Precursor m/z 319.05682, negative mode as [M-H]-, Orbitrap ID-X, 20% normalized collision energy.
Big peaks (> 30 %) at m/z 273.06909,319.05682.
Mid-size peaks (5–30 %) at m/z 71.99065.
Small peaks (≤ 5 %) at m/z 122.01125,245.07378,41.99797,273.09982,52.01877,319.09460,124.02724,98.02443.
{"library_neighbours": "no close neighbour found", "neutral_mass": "320.0653", "candidate_formulas": "C8H13FN8OS2 (+1.0 ppm), C7H15ClF2N6O2S (+2.2 ppm), C9H12F4N2O6 (+3.0 ppm), C15H16N2O2S2 (-3.8 ppm); 42 CHNOPSFCl formulas within 5 ppm", "formula": "C15H16N2O2S2", "precursor_ion": "C15H15N2O2S2-", "groups": "amide, thioether, thiophene", "smiles": "o1nc2c(c1NC(=O)C1(c3cccs3)CCCC1)CSC2"}
